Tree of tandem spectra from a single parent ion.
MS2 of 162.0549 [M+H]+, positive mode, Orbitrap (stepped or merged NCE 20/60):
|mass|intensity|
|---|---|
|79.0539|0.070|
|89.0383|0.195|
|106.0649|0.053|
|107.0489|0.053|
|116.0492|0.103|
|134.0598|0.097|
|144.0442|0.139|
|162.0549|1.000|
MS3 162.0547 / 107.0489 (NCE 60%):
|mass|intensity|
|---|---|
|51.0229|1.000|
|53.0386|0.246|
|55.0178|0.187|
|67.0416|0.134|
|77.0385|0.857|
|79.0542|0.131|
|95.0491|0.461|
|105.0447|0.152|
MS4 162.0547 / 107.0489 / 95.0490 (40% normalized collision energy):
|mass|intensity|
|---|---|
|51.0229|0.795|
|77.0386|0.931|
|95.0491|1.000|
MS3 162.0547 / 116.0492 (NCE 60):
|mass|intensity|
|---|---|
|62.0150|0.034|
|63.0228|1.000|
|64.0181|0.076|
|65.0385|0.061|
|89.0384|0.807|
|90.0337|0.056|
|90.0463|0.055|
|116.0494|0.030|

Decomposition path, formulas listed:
C9H8NO2+, minus C2HNO gives C7H7O+, minus C gives C6H7O+
C9H8NO2+, minus CH2O2 gives C8H6N+
- What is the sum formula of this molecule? C9H7NO2
- What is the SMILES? Oc1cnc2c(O)cccc2c1
- Title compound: Jineol
- Primary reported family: Scolopendridae
